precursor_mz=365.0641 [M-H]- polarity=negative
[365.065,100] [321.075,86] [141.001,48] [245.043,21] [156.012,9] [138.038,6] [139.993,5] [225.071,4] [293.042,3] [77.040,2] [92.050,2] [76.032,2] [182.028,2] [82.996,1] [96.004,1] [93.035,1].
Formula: C16H18N2O4S2
Precursor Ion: C16H17N2O4S2-
Fragments: 321.075 C15H17N2O2S2-; 245.043 C9H13N2O2S2-; 225.071 C10H13N2O2S-; 156.012 C6H6NO2S-; 141.001 C6H5O2S-; 139.993 C6H4O2S-; 138.038 C7H8NS-
Rdbe: 9
Groups: carboxylic acid; tertiary amine; sulfonamide; benzene ring; piperazine; thiophene
Smiles: O=C(O)c1ccc(S(=O)(=O)N2CCN(Cc3cccs3)CC2)cc1
Instrument: Bruker timsTOF Pro 2
Collision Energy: stepped 20/40/60 eV
Ccs: 178.8
